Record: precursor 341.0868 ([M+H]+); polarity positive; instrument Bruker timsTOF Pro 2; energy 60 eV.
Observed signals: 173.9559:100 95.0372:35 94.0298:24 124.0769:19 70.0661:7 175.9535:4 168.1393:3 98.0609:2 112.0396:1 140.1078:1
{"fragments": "173.9559 C5H5BrNO+, 168.1393 C10H18NO+, 124.0769 C7H10NO+, 95.0372 C5H5NO+, 94.0298 C5H4NO+, 70.0661 C4H8N+", "diagnostic_ions": "70.0661 = pyrrolinium (proline/pyrrolidine immonium)", "formula": "C15H21BrN2O2", "groups": "amide, pyridine, pyrrolidine, aryl bromide", "smiles": "CCC(CC)C(=O)N1CCC(Oc2cncc(Br)c2)C1", "name": "1-{3-[(5-bromopyridin-3-yl)oxy]pyrrolidin-1-yl}-2-ethylbutan-1-one"}
